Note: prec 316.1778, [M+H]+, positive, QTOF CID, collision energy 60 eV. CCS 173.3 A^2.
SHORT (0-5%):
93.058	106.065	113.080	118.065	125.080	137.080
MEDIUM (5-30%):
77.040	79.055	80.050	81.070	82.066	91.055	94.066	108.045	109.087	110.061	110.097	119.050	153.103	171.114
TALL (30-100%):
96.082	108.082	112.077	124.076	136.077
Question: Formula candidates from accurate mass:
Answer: C16H21N5O2 (+3.2 ppm), C12H26FNO7 (+3.8 ppm), C15H25NO6 (+7.4 ppm), C13H22F5N3 (-9.1 ppm); 23 CHNOPSFCl formulas within 10 ppm
Question: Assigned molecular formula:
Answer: C16H21N5O2
Question: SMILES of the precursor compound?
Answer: C(c1nncn1-c1ccccc1)N1CCCC(O)(CC(N)=O)C1
